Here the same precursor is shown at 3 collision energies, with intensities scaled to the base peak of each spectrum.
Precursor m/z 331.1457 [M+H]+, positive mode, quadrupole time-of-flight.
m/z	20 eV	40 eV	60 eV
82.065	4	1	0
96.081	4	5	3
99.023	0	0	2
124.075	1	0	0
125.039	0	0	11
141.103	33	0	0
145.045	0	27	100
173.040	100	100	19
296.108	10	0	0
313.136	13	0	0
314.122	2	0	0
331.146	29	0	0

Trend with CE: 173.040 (C11H6FO+) dominant early, 145.045 (C10H6F+) dominant late.
- What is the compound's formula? C18H19FN2O3
- Candidate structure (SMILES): NC(=O)CC1(O)CCCN(C(=O)c2ccc(F)c3ccccc23)C1
- Best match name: 2-[1-(4-fluoronaphthalene-1-carbonyl)-3-hydroxypiperidin-3-yl]acetamide
